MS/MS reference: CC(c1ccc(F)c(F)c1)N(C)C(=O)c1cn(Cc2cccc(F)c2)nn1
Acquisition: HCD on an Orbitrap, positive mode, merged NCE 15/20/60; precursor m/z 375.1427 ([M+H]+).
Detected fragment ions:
Big peaks [above 30% of base peak] at m/z 235.0993 [C11H12FN4O+]; 109.0446 [C7H6F+].
Mid-size peaks [5-30%] at m/z 150.0715 [C9H9FN+]; 176.0508 [C10H7FNO+]; 141.0510 [C8H7F2+]; 121.0445 [C8H6F+]; 148.0556 [C9H7FN+]; 133.0446 [C9H6F+].
Small peaks [below 5%] at m/z 91.0539 [C7H7+]; 207.0931; 135.0476; 129.0444; 84.0443 [C4H6NO+]; 140.0871; 69.0445; 83.0289.
